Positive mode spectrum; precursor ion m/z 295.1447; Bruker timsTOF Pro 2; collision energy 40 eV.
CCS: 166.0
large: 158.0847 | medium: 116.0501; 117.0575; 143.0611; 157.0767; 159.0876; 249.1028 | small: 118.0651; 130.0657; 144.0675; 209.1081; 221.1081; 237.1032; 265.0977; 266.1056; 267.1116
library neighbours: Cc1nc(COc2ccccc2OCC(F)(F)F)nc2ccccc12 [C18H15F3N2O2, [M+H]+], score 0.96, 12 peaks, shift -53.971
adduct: [M+H]+
formula: C18H18N2O2
smiles: CCOc1ccccc1OCc1nc(C)c2ccccc2n1
name: 2-[(2-ethoxyphenoxy)methyl]-4-methylquinazoline
